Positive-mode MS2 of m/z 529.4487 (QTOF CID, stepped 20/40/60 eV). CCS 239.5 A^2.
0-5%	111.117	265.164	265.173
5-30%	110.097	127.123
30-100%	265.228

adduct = [2M+H]+
formula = C16H28N2O
groups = amide; secondary amine; pyrrolidine
smiles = O=C(CC1CCCCCC1)N1CCC2(CCCN2)C1
